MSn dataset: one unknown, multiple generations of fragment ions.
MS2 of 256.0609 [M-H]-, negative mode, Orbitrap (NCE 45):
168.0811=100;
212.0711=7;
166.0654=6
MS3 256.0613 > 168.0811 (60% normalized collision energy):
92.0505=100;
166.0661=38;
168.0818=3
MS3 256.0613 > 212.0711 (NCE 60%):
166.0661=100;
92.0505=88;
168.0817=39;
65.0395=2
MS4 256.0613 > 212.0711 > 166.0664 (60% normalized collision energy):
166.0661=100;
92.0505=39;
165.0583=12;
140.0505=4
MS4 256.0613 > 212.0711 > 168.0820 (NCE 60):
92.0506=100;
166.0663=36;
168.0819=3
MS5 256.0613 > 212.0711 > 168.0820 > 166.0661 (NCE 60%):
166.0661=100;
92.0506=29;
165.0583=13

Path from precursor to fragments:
C14H10NO4- -(C2O4)-> C12H10N-
C14H10NO4- -(CO2)-> C13H10NO2- -(CH2O2)-> C12H8N-
C14H10NO4- -(CO2)-> C13H10NO2- -(CO2)-> C12H10N- -(H2)-> C12H8N-
formula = C14H11NO4
name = 4,4'-Iminodibenzoic acid
smiles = O=C(O)c1ccc(Nc2ccc(C(=O)O)cc2)cc1
